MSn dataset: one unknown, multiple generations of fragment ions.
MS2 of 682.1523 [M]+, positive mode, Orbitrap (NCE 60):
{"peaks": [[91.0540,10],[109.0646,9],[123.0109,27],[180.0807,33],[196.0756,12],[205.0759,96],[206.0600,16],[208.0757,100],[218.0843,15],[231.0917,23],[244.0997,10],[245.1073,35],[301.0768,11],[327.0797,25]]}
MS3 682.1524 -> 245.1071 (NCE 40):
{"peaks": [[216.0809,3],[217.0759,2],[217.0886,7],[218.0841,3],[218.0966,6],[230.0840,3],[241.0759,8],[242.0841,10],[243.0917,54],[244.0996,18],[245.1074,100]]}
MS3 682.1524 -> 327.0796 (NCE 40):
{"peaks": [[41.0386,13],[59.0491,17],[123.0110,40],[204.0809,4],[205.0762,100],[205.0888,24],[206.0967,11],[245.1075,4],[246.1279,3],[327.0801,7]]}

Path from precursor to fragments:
C32H32N3O10S2+ -(C15H17NO7S)-> C17H15N2O3S+
What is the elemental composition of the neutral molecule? C32H32N3O10S2+
Can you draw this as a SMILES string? Cc1ccc(S(=O)(=O)N(CCCC(=O)ON2C(=O)CCC2=O)C(=O)c2c3ccccc3[n+](CCCS(=O)(=O)O)c3ccccc23)cc1
